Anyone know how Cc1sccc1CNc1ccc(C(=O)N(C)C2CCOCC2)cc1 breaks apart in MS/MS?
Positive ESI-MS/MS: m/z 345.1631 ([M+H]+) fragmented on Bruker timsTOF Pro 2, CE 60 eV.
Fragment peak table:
{"peak_list": [[111.027, 1.00, "C6H7S+"], [120.045, 0.14, "C7H6NO+"], [77.039, 0.07, "C6H5+"], [92.050, 0.07, "C6H6N+"], [67.055, 0.02, "C5H7+"]]}
CCS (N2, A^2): 192.4
